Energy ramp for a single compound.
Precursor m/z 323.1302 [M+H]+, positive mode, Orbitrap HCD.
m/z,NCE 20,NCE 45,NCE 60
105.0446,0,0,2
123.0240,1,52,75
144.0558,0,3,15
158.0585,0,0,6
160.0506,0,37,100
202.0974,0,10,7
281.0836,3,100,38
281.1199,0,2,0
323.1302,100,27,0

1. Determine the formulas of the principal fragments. 281.0836 C15H10FN4O+
2. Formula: C18H15FN4O
3. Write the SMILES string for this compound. CCCn1cnc2ccc(-c3noc(-c4ccccc4F)n3)cc21
4. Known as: 6-[5-(2-FLUOROPHENYL)-1,2,4-OXADIAZOL-3-YL]-1-PROPYL-1H-1,3-BENZODIAZOLE
